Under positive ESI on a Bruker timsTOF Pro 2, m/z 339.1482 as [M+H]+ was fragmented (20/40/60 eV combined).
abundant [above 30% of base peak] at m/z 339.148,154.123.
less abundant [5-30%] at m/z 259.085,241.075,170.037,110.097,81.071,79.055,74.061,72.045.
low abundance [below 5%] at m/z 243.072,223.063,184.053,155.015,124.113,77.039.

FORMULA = C17H23ClN2O3
GROUPS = amide, methoxy, tertiary amine, benzene ring, morpholine, aryl chloride
SMILES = COc1ccc(NC(=O)CN2CCOC3(CCCC3)C2)cc1Cl
NAME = N-(3-chloro-4-methoxyphenyl)-2-{6-oxa-9-azaspiro[4.5]decan-9-yl}acetamide
